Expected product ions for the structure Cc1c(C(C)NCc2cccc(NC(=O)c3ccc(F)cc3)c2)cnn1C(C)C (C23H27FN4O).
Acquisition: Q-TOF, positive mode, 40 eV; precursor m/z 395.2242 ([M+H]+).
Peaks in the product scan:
mz	83.0606	109.0764	132.0446	151.1234	228.0824
Relative intensity	0.023	1.000	0.041	0.721	0.091
Ion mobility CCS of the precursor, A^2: 192.7
